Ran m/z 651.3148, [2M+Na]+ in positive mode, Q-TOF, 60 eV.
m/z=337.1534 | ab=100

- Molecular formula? C18H22N2O3
- Major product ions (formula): 337.1534 C18H22N2NaO3+
- How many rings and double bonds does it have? 9
